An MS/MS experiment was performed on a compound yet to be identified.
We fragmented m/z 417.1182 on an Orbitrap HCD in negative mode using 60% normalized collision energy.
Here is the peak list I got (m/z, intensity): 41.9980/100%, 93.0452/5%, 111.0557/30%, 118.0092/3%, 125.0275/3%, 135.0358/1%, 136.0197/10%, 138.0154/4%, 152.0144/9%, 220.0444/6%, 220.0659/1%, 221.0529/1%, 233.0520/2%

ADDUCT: [M-H]-
FORMULA: C20H17F3N4O3
SMILES: COc1ccc(NC(=O)N2CCCC2c2nc(-c3ccc(F)cc3F)no2)cc1F
